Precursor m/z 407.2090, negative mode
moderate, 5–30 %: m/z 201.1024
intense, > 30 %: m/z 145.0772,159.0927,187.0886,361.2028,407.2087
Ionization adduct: [M+HCOO]-
Possible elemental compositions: C22H26N4O (+0.4 ppm), C12H29F3N6OS (+8.9 ppm), C19H36ClO2P (-9.2 ppm); 38 CHNOPSFCl formulas within 10 ppm
Best-fit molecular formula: C22H26N4O
Which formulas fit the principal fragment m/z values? 361.2028 C22H25N4O-, 201.1024 C12H13N2O-, 187.0886 C11H11N2O-, 159.0927 C10H11N2-, 145.0772 C9H9N2-
Which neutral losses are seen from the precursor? CH2O2 (formic acid from the adduct) to 361.2028
Inferred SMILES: CCCc1nc2ccccc2n1CC(O)Cn1cnc2cc(C)c(C)cc21
Which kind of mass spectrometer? Bruker timsTOF Pro 2
Collision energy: 20 eV
Collision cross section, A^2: 200.5
